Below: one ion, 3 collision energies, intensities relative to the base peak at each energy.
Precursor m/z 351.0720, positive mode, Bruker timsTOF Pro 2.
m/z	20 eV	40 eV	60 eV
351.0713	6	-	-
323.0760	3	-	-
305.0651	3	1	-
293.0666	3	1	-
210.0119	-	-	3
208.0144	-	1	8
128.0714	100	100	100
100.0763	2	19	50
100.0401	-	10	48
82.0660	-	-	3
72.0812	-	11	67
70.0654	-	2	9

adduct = [M+H]+
formula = C14H14ClF3N2O3
smiles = CN(CC(=O)Nc1ccc(Cl)c(C(F)(F)F)c1)C1CCOC1=O
